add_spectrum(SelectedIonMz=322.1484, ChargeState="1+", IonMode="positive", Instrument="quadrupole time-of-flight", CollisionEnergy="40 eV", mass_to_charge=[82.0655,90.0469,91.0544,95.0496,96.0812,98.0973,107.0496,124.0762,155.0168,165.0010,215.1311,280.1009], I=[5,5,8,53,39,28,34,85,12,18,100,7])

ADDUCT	[M+H]+
FORMULA	C17H23NO3S
SMILES	C=C1CCN(C(=O)Cc2ccc(S(=O)(=O)C(C)C)cc2)CC1
NAME	1-(4-methylidenepiperidin-1-yl)-2-[4-(propane-2-sulfonyl)phenyl]ethan-1-one
